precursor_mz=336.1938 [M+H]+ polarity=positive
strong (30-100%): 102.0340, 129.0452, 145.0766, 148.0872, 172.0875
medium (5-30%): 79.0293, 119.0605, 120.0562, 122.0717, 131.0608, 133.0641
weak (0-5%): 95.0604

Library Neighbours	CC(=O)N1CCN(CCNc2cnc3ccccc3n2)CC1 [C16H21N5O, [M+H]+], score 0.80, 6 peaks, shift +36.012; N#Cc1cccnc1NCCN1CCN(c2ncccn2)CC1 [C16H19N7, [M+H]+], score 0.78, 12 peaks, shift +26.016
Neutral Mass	335.1858
Formula	C18H21N7
Precursor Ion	C18H22N7+
Fragments	172.0875 C10H10N3+; 148.0872 C8H10N3+; 129.0452 C8H5N2+
Groups	tertiary amine, benzene ring, piperazine, pyrimidine
Smiles	c1cnc(N2CCN(CCNc3cnc4ccccc4n3)CC2)nc1
Instrument	Bruker timsTOF Pro 2
Collision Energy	60 eV
Ccs	180.9
